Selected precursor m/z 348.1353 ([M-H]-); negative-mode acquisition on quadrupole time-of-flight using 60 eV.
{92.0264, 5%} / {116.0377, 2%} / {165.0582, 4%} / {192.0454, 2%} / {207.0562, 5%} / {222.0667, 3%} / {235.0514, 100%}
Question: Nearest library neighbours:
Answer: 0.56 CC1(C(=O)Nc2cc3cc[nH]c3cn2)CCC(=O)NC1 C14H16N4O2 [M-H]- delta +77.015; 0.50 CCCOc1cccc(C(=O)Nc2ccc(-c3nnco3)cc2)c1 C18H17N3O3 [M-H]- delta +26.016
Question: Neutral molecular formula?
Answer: C20H19N3O3
Question: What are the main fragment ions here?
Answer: 165.0582 C12H7N-
Question: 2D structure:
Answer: Cc1nnc(-c2ccc(NC(=O)c3ccc(OCC4CC4)cc3)cc2)o1
